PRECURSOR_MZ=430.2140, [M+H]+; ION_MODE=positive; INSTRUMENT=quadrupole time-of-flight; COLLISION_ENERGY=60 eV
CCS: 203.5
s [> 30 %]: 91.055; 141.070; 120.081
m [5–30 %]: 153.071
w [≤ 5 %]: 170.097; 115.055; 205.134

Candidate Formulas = C19H32F4NO3P (+2.6 ppm), C26H27N3O3 (+3.5 ppm), C23H28F5NO (-5.5 ppm), C13H29ClF5N7O (+5.8 ppm), C17H35NO9S (+8.1 ppm); 111 CHNOPSFCl formulas within 10 ppm
Formula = C26H27N3O3
Smiles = CN(C(=O)CNC(=O)Cc1cccc2ccccc12)C1CCN(Cc2ccccc2)C1=O
